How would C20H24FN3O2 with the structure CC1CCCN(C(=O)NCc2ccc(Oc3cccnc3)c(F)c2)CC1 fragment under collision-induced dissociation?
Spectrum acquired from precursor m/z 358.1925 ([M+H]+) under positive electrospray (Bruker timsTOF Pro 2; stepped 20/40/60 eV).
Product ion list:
# > 30 %
114.128 [C7H16N+],202.067 [C12H9FNO+],245.073 [C13H10FN2O2+],358.193 [C20H25FN3O2+]
# 5–30 %
78.033 [C5H4N+],79.041 [C5H5N+],140.107 [C8H14NO+],174.071 [C11H9FN+],190.067 [C11H9FNO+]
# ≤ 5 %
84.081 [C5H10N+],97.101 [C7H13+],98.098 [C6H12N+],125.040 [C7H6FO+],154.065 [C11H8N+],182.060 [C12H8NO+]
